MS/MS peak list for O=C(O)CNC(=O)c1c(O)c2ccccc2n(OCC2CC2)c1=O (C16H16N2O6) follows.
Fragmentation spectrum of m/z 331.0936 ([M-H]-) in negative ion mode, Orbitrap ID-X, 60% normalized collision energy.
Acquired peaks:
131.0372 Th, 100
142.0295 Th, 61
159.0321 Th, 31
160.0400 Th, 20
186.0191 Th, 16
65.9981 Th, 11
173.0477 Th, 8
41.9982 Th, 7
175.0270 Th, 5
205.0374 Th, 4
102.0346 Th, 4
100.0036 Th, 3
118.0296 Th, 3
146.0243 Th, 3
74.0244 Th, 2
98.0244 Th, 2
